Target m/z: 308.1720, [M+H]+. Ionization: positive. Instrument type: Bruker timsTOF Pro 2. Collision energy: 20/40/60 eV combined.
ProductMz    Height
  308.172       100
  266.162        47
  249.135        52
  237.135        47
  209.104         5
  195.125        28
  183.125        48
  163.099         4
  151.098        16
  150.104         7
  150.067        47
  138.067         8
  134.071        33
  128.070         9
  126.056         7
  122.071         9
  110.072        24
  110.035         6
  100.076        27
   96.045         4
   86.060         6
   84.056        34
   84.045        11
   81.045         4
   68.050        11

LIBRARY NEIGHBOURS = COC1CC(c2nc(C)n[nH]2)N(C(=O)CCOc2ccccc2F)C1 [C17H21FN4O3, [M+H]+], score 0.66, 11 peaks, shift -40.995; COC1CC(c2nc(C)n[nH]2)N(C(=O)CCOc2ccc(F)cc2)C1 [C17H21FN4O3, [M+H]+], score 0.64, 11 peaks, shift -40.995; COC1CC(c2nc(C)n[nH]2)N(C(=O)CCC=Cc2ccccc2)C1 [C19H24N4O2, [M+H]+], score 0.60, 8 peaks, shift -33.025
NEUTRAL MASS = 307.1644
CANDIDATE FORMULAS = C14H21N5O3 (+0.9 ppm), C12H23F2N5S (+1.6 ppm), C9H22ClN9O (+3.7 ppm), C13H26ClN3O3 (-5.0 ppm); 14 CHNOPSFCl formulas within 10 ppm
FORMULA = C14H21N5O3
FRAGMENTS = 266.162 C12H20N5O2+; 249.135 C12H17N4O2+; 237.135 C11H17N4O2+; 183.125 C8H15N4O+; 150.067 C7H8N3O+
NAME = 1-{3-[(2S,4R)-4-methoxy-2-(3-methyl-1H-1,2,4-triazol-5-yl)pyrrolidine-1-carbonyl]azetidin-1-yl}ethan-1-one
SMILES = COC1CC(c2nc(C)n[nH]2)N(C(=O)C2CN(C(C)=O)C2)C1
